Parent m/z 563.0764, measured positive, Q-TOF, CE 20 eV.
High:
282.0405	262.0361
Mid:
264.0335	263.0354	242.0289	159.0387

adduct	[2M+H]+
formula	C10H10F3NO3S
